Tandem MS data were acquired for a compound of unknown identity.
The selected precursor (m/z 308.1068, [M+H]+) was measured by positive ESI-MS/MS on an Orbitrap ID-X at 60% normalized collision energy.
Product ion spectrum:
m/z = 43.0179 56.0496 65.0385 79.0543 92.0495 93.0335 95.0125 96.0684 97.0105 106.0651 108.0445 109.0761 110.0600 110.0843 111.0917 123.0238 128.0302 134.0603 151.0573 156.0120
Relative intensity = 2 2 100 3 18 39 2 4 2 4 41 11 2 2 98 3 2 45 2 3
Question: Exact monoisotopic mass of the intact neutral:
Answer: 307.0991
Question: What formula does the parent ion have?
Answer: C14H18N3O3S+
Question: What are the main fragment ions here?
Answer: 134.0603 C8H8NO+; 111.0917 C6H11N2+; 109.0761 C6H9N2+; 96.0684 C5H8N2+; 92.0495 C6H6N+
Question: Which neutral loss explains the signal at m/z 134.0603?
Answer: C6H10N2O2S
Question: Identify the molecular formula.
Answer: C14H17N3O3S
Question: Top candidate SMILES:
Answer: CCc1nc(C)cn1S(=O)(=O)c1ccc(NC(C)=O)cc1
